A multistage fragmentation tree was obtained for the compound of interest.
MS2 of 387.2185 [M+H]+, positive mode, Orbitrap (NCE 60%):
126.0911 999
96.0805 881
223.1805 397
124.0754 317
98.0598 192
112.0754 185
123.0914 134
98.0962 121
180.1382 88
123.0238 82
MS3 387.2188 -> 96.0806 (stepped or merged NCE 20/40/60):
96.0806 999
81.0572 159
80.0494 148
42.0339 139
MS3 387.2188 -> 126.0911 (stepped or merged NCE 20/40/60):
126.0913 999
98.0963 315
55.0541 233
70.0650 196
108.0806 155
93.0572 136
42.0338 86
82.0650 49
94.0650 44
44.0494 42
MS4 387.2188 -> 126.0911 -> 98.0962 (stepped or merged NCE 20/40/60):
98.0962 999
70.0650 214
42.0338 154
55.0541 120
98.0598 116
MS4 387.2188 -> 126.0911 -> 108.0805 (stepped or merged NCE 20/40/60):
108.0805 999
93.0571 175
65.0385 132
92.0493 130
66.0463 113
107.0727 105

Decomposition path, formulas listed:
C21H28FN4O2+ -(C15H18FN3O2)-> C6H10N+
C21H28FN4O2+ -(C14H16FN3O)-> C7H12NO+ -(CO)-> C6H12N+
C21H28FN4O2+ -(C14H16FN3O)-> C7H12NO+ -(H2O)-> C7H10N+
Formula	C21H27FN4O2
Smiles	O=C(NC1CCCCC1)C1CCN(Cc2noc(-c3ccc(F)cc3)n2)CC1
